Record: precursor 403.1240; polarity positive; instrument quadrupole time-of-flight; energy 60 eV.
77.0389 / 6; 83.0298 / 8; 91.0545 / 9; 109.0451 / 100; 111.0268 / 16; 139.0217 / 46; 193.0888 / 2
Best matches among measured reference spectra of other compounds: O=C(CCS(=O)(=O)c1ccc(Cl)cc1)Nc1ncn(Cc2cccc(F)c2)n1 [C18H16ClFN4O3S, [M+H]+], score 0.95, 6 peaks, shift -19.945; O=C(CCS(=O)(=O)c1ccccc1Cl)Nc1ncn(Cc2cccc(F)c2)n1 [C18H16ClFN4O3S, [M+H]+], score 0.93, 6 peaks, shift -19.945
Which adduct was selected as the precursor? [M+H]+
Which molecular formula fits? C19H19FN4O3S
Fragment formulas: 139.0217 C7H7OS+; 111.0268 C6H7S+; 109.0451 C7H6F+; 91.0545 C7H7+; 77.0389 C6H5+
Propose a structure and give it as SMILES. Cc1ccc(S(=O)(=O)CCC(=O)Nc2ncn(Cc3cccc(F)c3)n2)cc1
